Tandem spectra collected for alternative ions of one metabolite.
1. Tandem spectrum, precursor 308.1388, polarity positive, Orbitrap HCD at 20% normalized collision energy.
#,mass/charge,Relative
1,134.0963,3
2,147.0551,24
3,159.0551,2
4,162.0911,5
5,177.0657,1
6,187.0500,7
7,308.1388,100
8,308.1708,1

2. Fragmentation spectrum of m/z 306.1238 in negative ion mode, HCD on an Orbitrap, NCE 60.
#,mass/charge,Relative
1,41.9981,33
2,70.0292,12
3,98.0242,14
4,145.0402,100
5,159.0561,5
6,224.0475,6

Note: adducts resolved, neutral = 307.1315 from 308.1388 as [M+H]+, 307.1311 from 306.1238 as [M-H]-.
FORMULA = C18H17N3O2
FRAGMENTS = from the [M+H]+ precursor, 187.0500 C10H7N2O2+; 162.0911 C10H12NO+; 147.0551 C8H7N2O+
SMILES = c1ccc2ncn(CC(=O)Nc3cc(C)ccc3C)c(=O)c2c1
